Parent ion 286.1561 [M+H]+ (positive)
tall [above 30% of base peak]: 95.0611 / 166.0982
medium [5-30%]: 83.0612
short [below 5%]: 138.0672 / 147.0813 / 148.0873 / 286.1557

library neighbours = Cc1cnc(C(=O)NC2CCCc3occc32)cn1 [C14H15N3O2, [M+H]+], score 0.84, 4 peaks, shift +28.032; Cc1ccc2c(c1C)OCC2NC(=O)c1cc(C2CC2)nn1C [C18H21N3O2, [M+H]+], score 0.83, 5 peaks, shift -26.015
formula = C16H19N3O2
smiles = Cc1ccc2c(c1)CCC(C(=O)NCc1cncn1C)O2
instrument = Bruker timsTOF Pro 2
collision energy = 40 eV
